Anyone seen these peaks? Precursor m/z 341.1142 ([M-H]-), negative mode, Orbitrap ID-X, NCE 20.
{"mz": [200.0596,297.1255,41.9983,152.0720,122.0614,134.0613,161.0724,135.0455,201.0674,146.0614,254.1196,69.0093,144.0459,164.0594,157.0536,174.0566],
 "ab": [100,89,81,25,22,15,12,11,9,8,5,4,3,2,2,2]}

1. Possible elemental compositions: C18H18N2O5 (-0.3 ppm), C13H27ClN2O2S2 (+3.6 ppm), C11H15F5N6O (-3.7 ppm), C11H20F6N2OS (+4.2 ppm); 37 CHNOPSFCl formulas within 5 ppm
2. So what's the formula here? C18H18N2O5
3. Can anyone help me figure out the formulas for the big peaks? 297.1255 C17H17N2O3-; 200.0596 C11H8N2O2-; 152.0720 C8H10NO2-; 122.0614 C7H8NO-; 41.9983 CNO-
4. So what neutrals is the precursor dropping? CO2 (carbon dioxide) to 297.1255
5. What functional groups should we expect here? carboxylic acid; amide; benzene ring
6. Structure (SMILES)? O=C(NC(C(=O)O)c1ccc2c(c1)CCO2)c1noc2c1CCCC2
7. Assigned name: 2-(2,3-dihydro-1-benzofuran-5-yl)-2-[(4,5,6,7-tetrahydro-1,2-benzoxazol-3-yl)formamido]acetic acid
